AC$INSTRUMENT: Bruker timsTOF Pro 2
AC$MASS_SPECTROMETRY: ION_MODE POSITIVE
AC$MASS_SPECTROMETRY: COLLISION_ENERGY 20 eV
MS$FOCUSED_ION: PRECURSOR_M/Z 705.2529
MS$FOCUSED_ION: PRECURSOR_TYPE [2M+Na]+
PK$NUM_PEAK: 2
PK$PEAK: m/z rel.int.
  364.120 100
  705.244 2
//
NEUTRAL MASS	341.1310
FORMULA	C17H19N5OS
PRECURSOR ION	C34H38N10NaO2S2+
